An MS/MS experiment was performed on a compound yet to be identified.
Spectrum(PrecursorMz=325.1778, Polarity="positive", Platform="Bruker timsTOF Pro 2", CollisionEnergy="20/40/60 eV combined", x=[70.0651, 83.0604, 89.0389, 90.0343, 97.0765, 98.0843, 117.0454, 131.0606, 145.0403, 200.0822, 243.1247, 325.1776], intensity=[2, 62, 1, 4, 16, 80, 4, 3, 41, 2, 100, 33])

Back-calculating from [M+H]+, 325.1778 - 1.0073 yields a neutral mass of 324.1705 Da.
35 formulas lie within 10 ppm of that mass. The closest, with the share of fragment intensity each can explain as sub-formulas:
C9H22ClFN10 +1.2 ppm, 96%
C17H20N6O +2.0 ppm, 100%
C13H25FN2O6 +2.6 ppm, 83%
C17H28N2S2 +3.5 ppm, 86%
C9H24N8O3S +4.1 ppm, 83%
Note: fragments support C17H20N6O best. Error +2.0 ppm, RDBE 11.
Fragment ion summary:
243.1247 C13H15N4O+, loss of C4H6N2
145.0403 C8H5N2O+, loss of C9H16N4
98.0843 C5H10N2+, loss of C12H11N4O
97.0765 C5H9N2+, loss of C12H12N4O
83.0604 C4H7N2+, loss of C13H14N4O
Substructures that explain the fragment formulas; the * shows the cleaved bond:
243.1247 *C1CN(C(=O)c2n[nH]c3ccccc23)CCN1C
145.0403 *C(=O)c1n[nH]c2ccccc12
98.0843 *C1CN(*)CCN1C
97.0765 *C1CN(*)CCN1C
So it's CN1CCN(C(=O)c2n[nH]c3ccccc23)CC1c1nccn1C, which fits C17H20N6O.
